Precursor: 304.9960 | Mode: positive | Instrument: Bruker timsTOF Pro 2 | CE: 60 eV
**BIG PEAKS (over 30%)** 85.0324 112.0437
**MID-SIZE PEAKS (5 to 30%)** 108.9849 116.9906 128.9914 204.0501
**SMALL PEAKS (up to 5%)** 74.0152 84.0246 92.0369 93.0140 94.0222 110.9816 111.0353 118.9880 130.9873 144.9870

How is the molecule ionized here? [M+H]+
Formula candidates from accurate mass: C12H5N2O6P (+0.7 ppm), C11H7ClF2N2O2S (+0.8 ppm), C7H8F3N2O4PS (-2.4 ppm); 70 CHNOPSFCl formulas within 10 ppm
Give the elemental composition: C11H7ClF2N2O2S
Which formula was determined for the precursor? C11H8ClF2N2O2S+
Top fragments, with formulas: 74.0152 C6H2+
What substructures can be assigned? sulfonamide, benzene ring, pyridine, aryl fluoride, aryl chloride
Resolved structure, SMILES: O=S(=O)(Nc1ncccc1F)c1ccc(F)cc1Cl
Proposed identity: 2-chloro-4-fluoro-N-(3-fluoropyridin-2-yl)benzene-1-sulfonamide
